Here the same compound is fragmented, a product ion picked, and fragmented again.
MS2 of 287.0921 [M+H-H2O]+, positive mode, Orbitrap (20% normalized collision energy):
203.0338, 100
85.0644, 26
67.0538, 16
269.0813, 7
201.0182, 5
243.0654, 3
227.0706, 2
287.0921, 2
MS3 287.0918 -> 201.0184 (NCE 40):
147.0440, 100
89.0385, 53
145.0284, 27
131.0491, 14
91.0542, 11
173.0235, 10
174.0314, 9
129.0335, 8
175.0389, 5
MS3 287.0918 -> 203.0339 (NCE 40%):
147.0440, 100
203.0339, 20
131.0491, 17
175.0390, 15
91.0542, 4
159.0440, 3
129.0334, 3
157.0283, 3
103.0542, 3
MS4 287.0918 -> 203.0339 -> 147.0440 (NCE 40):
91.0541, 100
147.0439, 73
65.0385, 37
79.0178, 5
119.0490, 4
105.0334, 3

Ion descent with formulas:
C16H15O5+ -(C5H10O)-> C11H5O4+
C16H15O5+ -(C5H8O)-> C11H7O4+ -(C2O2)-> C9H7O2+
Question: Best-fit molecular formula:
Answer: C16H16O6
Question: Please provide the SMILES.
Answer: CC(C)(O)C(O)COc1c2occc2cc2ccc(=O)oc12
Question: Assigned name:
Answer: Heraclenol
